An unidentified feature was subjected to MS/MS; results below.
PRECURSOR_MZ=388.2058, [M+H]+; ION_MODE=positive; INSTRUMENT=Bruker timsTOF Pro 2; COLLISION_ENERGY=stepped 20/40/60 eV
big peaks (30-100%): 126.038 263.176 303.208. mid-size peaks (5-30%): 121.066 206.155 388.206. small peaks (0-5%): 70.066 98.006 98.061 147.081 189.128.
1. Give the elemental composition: C21H29N3O2S
2. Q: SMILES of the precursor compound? COc1ccc(C2CCCCCN2C(=O)CNC(C)(C)c2nccs2)cc1
